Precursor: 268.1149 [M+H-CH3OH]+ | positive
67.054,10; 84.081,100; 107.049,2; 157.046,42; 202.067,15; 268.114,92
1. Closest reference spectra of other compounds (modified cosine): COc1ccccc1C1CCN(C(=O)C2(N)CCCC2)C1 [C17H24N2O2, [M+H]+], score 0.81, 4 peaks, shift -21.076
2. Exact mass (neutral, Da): 299.1333
3. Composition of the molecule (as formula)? C15H19F2NO3
4. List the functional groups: amide; methoxy; benzene ring
5. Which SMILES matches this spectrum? COCC1CCC1NC(=O)Cc1ccc(OC(F)F)cc1
6. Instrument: Bruker timsTOF Pro 2
7. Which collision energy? 20 eV
8. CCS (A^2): 158.6
